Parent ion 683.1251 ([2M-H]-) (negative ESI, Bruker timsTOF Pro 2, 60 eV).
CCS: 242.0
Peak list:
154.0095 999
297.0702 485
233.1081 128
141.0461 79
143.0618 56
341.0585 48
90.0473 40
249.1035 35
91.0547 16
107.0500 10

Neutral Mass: 342.0674
Precursor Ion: C34H27N4O8S2-
Fragments: 297.0702 C16H13N2O2S-; 143.0618 C9H7N2-; 141.0461 C9H5N2-; 90.0473 C7H6-
Formula: C17H14N2O4S
Rdbe: 12
Groups: carboxylic acid; aniline nitrogen; nitrile; sulfonamide; benzene ring
Smiles: Cc1cc(S(=O)(=O)N2CCc3ccc(C#N)cc32)ccc1C(=O)O
